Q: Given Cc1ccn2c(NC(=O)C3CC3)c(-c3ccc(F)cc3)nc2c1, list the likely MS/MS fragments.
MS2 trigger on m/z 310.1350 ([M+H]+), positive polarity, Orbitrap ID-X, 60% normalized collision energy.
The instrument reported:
• 69.033 | 100
• 93.057 | 35
• 134.040 | 15
• 215.098 | 30
• 241.101 | 17
